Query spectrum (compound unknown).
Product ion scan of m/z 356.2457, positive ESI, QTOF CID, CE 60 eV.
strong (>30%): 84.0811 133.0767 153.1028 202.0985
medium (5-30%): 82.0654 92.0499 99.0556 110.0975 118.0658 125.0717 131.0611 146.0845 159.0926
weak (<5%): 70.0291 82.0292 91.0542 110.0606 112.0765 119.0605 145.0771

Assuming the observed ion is [M+H]+, M is 356.2457 - 1.0073 = 355.2384 Da.
10 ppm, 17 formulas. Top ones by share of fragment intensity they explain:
C17H30FN5O2 +0.2 ppm, 70%
C18H34N3O2P -1.2 ppm, 70%
C20H29N5O +3.4 ppm, 100%
C17H33N5OS -6.1 ppm, 70%
Fragment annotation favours C20H29N5O, with a +3.4 ppm error and RDBE of 9.
Fragment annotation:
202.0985 C11H12N3O+, loss of C9H18N2
153.1028 C8H13N2O+, loss of C12H17N3
146.0845 C9H10N2+, loss of C11H20N3O
133.0767 C8H9N2+, loss of C12H21N3O
84.0811 C5H10N+, loss of C15H20N4O
Pieces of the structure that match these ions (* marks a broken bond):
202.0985 *C(=O)NCCn1c(C)nc2ccccc21
153.1028 *CCNC(=O)N1CCCC1C*
146.0845 *Cn1c(C)nc2ccccc21
133.0767 *n1c(C)nc2ccccc21
Output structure Cc1nc2ccccc2n1CCNC(=O)N1CCCC1CN1CCCC1, formula C20H29N5O.
